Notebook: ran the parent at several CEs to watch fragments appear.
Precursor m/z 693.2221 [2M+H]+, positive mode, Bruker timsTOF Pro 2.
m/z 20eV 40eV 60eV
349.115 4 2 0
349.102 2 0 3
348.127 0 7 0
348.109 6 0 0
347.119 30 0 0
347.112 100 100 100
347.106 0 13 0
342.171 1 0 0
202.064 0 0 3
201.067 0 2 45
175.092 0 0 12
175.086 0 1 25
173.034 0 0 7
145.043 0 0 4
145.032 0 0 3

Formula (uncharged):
C19H14N4O3
Q: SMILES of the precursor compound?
Cc1cc(O)c2cc(NC(=O)c3n[nH]c(=O)c4ccccc34)ccc2n1
